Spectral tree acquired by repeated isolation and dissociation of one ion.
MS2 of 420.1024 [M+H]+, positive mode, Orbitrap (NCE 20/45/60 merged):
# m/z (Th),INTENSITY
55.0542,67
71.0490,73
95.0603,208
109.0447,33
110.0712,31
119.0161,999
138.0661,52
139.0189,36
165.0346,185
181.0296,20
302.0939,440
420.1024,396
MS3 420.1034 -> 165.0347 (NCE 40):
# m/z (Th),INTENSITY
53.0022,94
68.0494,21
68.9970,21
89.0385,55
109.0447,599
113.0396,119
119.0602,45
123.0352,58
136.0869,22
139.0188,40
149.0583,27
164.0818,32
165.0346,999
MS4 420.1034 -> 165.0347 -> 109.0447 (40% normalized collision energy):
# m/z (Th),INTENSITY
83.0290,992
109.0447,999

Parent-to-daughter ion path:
C19H19FN3O5S+ -(C10H13N3O3S)-> C9H6FO2+ -(C2O2)-> C7H6F+
Give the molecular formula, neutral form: C19H18FN3O5S. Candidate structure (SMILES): Cc1nn(C2CCS(=O)(=O)C2)c(C)c1NC(=O)c1cc(=O)c2ccc(F)cc2o1.
